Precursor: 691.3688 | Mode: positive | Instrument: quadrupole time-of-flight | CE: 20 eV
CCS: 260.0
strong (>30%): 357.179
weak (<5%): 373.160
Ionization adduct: [2M+Na]+
What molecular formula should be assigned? C18H26N2O4
